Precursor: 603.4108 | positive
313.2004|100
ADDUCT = [2M+Na]+
FORMULA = C16H26N4O
FRAGMENTS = 313.2004 C16H26N4NaO+
RDBE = 6
INSTRUMENT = Bruker timsTOF Pro 2
COLLISION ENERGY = 20/40/60 eV combined
CCS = 253.4
